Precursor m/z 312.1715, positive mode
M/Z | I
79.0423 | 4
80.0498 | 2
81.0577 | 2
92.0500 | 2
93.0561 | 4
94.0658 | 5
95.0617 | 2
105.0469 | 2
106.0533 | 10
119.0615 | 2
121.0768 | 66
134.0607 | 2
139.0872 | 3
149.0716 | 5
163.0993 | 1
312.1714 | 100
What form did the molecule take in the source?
[M+H]+
neutral_monoisotopic_mass:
311.1634
Formula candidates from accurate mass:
C11H21N9S (+0.5 ppm), C18H21N3O2 (+2.7 ppm), C15H25N3O2S (-8.1 ppm); 25 CHNOPSFCl formulas within 10 ppm
Proposed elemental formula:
C18H21N3O2
Lost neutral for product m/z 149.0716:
C10H13NO
Structure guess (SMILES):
Cc1ccc2c(c1)OC(C)CN2C(=O)c1cc(N(C)C)ccn1
Instrument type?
Bruker timsTOF Pro 2
Collision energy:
20/40/60 eV combined
CCS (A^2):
170.8
